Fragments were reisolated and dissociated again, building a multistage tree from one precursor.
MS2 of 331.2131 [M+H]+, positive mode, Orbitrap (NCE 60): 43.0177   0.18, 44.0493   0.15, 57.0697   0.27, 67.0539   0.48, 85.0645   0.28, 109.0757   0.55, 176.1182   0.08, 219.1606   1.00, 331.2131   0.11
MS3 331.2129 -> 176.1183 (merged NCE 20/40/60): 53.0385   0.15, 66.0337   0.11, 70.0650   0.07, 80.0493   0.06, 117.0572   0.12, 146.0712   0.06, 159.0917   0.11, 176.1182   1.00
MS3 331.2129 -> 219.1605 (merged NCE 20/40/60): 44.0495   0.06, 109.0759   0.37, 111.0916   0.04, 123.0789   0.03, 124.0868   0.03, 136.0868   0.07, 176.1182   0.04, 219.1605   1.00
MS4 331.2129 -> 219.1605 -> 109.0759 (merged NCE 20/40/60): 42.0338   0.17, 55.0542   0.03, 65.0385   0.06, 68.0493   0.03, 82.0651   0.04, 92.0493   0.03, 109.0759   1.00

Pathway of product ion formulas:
C18H27N4O2+ -(C8H13NO2)-> C10H14N3+
C18H27N4O2+ -(C6H8O2)-> C12H19N4+ -(C6H10N2)-> C6H9N2+
Formula	C18H26N4O2
Smiles	Cc1ncnc(N2CC3CN(C(=O)C4CCOCC4)CC3C2)c1C
